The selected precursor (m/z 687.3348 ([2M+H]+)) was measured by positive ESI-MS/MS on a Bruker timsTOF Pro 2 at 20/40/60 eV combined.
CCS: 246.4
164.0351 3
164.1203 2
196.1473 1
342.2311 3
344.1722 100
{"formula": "C17H21N5O3", "fragments": "344.1722 C17H22N5O3+", "groups": "amide; nitro; benzene ring", "smiles": "Cc1cccc([N+](=O)[O-])c1C(=O)NC1CCc2nnc(C(C)C)n2C1"}
